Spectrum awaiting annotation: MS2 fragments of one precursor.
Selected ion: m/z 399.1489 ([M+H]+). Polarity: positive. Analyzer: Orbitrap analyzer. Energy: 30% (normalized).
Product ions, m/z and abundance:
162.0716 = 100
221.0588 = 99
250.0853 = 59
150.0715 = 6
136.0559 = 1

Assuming [M+H]+, what neutral mass results? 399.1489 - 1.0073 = 398.1416 Da.
The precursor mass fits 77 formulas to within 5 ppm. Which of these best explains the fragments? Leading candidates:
C18H16F2N8O +0.3 ppm, 100%
C20H19F5N2O -0.3 ppm, 100%
C20H22N4O3S +0.9 ppm, 100%
C20H20ClFN6 -1.4 ppm, 100%
Fragment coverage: C20H19F5N2O equals C18H16F2N8O. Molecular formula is C20H19F5N2O (-0.3 ppm, RDBE 10).
Consistent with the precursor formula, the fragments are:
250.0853 C11H12F4NO+, loss of C9H8FN
221.0588 C10H9F4O+, loss of C10H11FN2
162.0716 C10H9FN+, loss of C10H11F4NO
150.0715 C9H9FN+, loss of C11H11F4NO
Cleavage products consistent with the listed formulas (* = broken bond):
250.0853 *CNCc1cccc(OCC(F)(F)C(F)F)c1
221.0588 *Cc1cccc(OCC(F)(F)C(F)F)c1
162.0716 *CCc1c[nH]c2cc(F)ccc12
150.0715 *Cc1c[nH]c2cc(F)ccc12
Which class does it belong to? Indoles and derivatives / Tryptamines and derivatives
Solution: Idalopirdine (C20H19F5N2O), SMILES Fc1ccc2c(CCNCc3cccc(OCC(F)(F)C(F)F)c3)c[nH]c2c1.
Positional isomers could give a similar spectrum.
